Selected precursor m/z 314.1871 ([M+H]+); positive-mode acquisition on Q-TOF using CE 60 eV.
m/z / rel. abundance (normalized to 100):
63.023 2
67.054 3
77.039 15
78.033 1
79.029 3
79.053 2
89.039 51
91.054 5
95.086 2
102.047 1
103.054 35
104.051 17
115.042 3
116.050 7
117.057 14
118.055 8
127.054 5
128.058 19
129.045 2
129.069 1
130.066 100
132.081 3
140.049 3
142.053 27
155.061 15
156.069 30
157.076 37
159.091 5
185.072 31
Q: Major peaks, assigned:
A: 157.076 C10H9N2+; 130.066 C9H8N+; 89.039 C7H5+
Q: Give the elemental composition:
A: C18H23N3O2
Q: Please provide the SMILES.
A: Cc1cc(C(=O)NCC2(C)CCCCO2)ccc1-n1cccn1
Q: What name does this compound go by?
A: 3-methyl-N-[(2-methyloxan-2-yl)methyl]-4-(1H-pyrazol-1-yl)benzamide
